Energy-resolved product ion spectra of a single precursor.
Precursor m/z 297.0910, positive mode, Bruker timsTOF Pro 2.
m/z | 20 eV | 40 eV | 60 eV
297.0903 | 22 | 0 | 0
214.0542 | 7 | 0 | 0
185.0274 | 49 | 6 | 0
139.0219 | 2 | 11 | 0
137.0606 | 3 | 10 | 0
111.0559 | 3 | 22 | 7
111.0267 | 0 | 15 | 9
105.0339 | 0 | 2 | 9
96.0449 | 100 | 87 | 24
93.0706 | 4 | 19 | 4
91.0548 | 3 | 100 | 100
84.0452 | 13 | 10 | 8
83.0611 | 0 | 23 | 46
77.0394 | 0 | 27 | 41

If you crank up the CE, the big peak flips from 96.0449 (C5H6NO+) to 91.0548 (C7H7+).
Adduct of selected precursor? [M+H]+. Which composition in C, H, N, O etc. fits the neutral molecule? C13H16N2O4S. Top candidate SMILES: Cc1ccc(OC)c(S(=O)(=O)NCc2ocnc2C)c1.
